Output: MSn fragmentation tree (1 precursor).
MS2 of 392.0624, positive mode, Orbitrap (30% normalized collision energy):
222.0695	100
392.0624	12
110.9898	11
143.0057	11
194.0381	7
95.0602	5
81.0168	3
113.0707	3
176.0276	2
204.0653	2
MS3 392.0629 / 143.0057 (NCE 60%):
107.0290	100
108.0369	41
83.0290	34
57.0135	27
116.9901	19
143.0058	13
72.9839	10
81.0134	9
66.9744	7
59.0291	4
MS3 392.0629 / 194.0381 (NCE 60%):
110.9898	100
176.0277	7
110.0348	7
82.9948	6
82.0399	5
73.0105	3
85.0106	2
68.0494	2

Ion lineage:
C18H16ClFN3O2S+, minus C11H11N3O2S gives C7H5ClF+
C18H16ClFN3O2S+, minus C10H8ClFO gives C8H8N3OS+
Q: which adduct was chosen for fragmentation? [M+H]+. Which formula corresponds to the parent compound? C18H15ClFN3O2S. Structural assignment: O=C(Cc1c(F)cccc1Cl)N1CCC(c2noc(-c3ccsc3)n2)C1.
